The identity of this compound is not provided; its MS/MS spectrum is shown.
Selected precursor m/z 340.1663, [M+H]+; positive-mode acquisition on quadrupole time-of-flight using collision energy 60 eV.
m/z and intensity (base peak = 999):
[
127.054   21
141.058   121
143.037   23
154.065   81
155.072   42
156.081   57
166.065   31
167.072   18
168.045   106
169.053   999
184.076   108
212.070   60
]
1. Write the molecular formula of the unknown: C19H21N3O3
2. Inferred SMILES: c1ccc(-c2cc(C(=O)N3CC(C)C(C(N)=O)C3)ccc2OC)nc1
